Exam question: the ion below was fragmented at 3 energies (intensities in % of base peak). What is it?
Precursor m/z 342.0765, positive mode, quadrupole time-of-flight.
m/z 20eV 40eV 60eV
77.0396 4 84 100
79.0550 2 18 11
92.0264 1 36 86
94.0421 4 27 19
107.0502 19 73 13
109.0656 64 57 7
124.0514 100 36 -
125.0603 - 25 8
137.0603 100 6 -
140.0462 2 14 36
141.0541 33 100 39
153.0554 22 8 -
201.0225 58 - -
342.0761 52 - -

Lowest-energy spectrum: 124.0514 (C5H6N3O+) on top. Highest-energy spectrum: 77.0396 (C6H5+) on top.
{"adduct": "[M+H]+", "formula": "C13H15N3O6S", "smiles": "COc1ccc(OC)c(S(=O)(=O)Nc2cc(C(=O)O)n(C)n2)c1", "name": "3-(2,5-dimethoxybenzenesulfonamido)-1-methyl-1H-pyrazole-5-carboxylic acid"}
